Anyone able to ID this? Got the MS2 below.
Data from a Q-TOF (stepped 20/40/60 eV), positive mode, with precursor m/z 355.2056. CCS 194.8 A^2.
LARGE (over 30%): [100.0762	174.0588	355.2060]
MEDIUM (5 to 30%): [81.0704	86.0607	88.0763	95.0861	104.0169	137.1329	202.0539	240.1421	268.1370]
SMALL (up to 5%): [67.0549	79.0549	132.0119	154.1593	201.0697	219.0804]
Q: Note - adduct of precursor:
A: [M+H]+
Q: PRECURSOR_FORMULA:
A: C18H31N2O3S+
Q: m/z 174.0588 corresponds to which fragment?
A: C7H12NO2S+
Q: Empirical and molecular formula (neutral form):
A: C18H30N2O3S
Q: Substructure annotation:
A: amide, thioether, morpholine
Q: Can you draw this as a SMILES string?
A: O=C(CSCC(=O)N1CCOCC1)NC1CCC2CCCCC2C1
